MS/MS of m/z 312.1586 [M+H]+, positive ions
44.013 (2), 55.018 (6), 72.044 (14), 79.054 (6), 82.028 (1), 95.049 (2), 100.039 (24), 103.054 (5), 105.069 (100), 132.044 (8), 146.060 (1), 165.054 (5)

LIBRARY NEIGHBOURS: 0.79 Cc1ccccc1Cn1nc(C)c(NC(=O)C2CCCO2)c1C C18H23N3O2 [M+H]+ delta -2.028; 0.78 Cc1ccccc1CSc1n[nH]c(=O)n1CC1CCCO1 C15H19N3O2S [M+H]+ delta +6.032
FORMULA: C19H21NO3
FRAGMENTS: 132.044 C8H6NO+, 105.069 C8H9+, 103.054 C8H7+, 100.039 C4H6NO2+, 79.054 C6H7+, 72.044 C3H6NO+, 55.018 C3H3O+
RDBE: 10
SMILES: Cc1ccc(OC(=O)CCC(=O)NC(C)c2ccccc2)cc1
INSTRUMENT: Orbitrap ID-X
COLLISION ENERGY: NCE 60
